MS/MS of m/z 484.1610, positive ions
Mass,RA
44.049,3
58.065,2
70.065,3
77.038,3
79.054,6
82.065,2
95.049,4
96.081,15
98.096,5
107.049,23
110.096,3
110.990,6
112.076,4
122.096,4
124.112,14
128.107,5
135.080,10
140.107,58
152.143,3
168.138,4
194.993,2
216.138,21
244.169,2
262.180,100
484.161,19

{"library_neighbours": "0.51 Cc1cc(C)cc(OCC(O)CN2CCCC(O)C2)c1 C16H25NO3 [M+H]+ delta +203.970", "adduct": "[M]+", "formula": "C26H30NO4S2+", "fragments": "262.180 C16H24NO2+; 216.138 C14H18NO+; 140.107 C8H14NO+; 135.080 C9H11O+; 124.112 C8H14N+; 107.049 C7H7O+; 96.081 C6H10N+; 79.054 C6H7+", "class": "Quinuclidines", "groups": "ester, alcohol, quaternary ammonium, benzene ring, piperidine, thiophene", "smiles": "O=C(OC1C[N+]2(CCCOc3ccccc3)CCC1CC2)C(O)(c1cccs1)c1cccs1", "name": "Aclidinium", "instrument": "Orbitrap ID-X, MSn scans merged into one pseudo-MS2", "collision_energy": "merged NCE 20/40/45/60"}
